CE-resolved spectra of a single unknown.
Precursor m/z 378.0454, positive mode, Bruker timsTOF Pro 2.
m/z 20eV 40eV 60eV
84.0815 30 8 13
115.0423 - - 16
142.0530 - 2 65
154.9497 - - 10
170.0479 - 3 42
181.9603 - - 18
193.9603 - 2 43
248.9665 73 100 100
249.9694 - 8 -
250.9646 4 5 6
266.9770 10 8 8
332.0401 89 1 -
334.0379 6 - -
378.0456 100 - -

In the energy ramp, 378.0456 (C16H17BrN3O3+) starts as the base peak and 248.9665 (C10H6BrN2O+) ends as it.
adduct: [M+H]+
fragments: 332.0401 C15H15BrN3O+; 248.9665 C10H6BrN2O+; 170.0479 C10H6N2O+; 142.0530 C9H6N2+; 84.0815 C5H10N+
formula: C16H16BrN3O3
name: (2R)-1-[1-(4-bromophenyl)-1H-imidazole-4-carbonyl]piperidine-2-carboxylic acid
smiles: O=C(O)C1CCCCN1C(=O)c1cn(-c2ccc(Br)cc2)cn1
